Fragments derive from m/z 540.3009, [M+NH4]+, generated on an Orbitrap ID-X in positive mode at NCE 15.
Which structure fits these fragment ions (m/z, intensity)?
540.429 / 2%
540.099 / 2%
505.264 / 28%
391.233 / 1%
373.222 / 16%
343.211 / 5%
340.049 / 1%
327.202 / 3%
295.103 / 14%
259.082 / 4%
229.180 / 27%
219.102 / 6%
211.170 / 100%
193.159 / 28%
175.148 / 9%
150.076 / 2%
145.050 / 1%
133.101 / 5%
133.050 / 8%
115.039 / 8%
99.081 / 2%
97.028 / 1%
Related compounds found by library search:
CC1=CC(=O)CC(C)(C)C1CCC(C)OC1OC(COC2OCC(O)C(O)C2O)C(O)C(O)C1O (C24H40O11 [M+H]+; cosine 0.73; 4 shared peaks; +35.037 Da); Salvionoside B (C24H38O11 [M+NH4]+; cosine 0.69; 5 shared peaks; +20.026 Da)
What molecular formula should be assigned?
C24H42O12
Major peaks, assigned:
505.264 C24H41O11+; 211.170 C13H23O2+; 193.159 C13H21O+
So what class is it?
Organic oxygen compounds > Organooxygen compounds > Carbohydrates and carbohydrate conjugates
Does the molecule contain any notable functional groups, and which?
alcohol, glycoside
Top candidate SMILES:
CC1CCC2(O1)C(C)(C)CC(OC1OC(COC3OCC(O)(CO)C3O)C(O)C(O)C1O)CC2(C)O
